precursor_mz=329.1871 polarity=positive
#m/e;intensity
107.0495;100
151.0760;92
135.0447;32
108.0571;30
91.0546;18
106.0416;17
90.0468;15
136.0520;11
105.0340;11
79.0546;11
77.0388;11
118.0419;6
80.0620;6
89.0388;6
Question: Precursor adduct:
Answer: [M+H]+
Question: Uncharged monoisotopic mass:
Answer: 328.1787
Question: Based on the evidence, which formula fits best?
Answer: C19H24N2O3
Question: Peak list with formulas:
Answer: 151.0760 C9H11O2+; 135.0447 C8H7O2+; 108.0571 C7H8O+; 107.0495 C7H7O+; 91.0546 C7H7+
Question: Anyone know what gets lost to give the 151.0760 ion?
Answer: C10H14N2O
Question: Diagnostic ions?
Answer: 107.0495 = hydroxybenzyl; 91.0546 = benzyl/tropylium; 77.0388 = phenyl
Question: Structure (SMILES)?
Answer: COc1ccc(CN(C)C(=O)NCCc2ccccc2)cc1OC
Question: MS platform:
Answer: Bruker timsTOF Pro 2
Question: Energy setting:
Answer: 60 eV
